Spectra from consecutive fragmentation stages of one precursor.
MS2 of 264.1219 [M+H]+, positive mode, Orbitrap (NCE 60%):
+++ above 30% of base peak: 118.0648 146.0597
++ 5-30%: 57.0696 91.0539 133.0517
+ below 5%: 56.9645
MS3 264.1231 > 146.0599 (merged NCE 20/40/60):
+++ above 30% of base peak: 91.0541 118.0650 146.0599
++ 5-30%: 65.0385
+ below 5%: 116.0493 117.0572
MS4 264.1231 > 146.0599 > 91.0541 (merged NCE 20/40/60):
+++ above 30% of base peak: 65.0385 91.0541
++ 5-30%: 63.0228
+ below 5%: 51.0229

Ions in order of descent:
C14H18NO4+ -(C5H10O3)-> C9H8NO+ -(C2HNO)-> C7H7+
FORMULA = C14H17NO4
SMILES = CC(C)(C)OC(=O)N1CCc2cccc(C(=O)O)c21
